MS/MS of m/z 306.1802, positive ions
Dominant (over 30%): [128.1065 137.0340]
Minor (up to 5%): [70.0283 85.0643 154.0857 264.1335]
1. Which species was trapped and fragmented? [M+H]+
2. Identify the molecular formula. C16H23N3O3
3. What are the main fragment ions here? 264.1335 C13H18N3O3+; 154.0857 C8H12NO2+; 137.0340 C6H5N2O2+; 128.1065 C7H14NO+; 85.0643 C5H9O+
4. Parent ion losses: C3H6 (propene) to 264.1335
5. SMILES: CC(C)Oc1ncccc1NC(=O)N1CCOCC2(CC2)C1
6. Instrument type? Orbitrap ID-X
7. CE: NCE 20
